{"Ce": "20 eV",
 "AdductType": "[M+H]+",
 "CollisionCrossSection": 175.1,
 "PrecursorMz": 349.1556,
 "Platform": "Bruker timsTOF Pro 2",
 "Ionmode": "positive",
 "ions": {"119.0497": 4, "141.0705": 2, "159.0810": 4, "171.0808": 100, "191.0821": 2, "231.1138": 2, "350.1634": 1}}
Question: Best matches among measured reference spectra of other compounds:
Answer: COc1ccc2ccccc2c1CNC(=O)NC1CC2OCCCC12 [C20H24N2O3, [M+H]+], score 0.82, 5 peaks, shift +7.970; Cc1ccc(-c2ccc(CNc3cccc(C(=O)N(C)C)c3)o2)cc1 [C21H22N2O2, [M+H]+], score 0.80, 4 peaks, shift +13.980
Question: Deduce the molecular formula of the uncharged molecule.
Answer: C21H20N2O3
Question: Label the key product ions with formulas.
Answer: 171.0808 C12H11O+, 159.0810 C11H11O+, 119.0497 C8H7O+
Question: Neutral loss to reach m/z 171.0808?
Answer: C9H10N2O2
Question: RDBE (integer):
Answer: 13
Question: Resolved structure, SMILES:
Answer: c12ccccc1C(NC(=O)NCc1c(OC)ccc3ccccc13)CO2
